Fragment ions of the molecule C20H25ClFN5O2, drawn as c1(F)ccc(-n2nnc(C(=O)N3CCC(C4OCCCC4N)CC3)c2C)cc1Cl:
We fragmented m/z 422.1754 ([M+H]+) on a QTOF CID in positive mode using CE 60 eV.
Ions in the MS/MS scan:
TALL, >30%: 82.0651 [C5H8N+] / 148.0561 / 149.0637 / 170.0174 / 177.0590 / 182.0173 / 210.0122 / 212.0278
MEDIUM, 5-30%: 127.0869 / 128.9906 [C6H3ClF+]
